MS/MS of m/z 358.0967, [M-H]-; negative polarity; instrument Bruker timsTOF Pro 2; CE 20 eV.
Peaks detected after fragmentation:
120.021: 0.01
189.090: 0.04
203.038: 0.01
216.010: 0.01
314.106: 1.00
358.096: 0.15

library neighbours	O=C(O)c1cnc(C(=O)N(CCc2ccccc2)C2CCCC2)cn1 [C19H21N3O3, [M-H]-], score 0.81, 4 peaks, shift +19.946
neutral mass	359.1037
formula	C18H18ClN3O3
fragments	314.106 C17H17ClN3O-
neutral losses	CO2 (carbon dioxide) to 314.106
groups	carboxylic acid, amide, benzene ring, aryl chloride
smiles	O=C(O)c1cnc(C(=O)N(Cc2ccccc2Cl)C2CCCC2)cn1
name	5-{[(2-chlorophenyl)methyl](cyclopentyl)carbamoyl}pyrazine-2-carboxylic acid
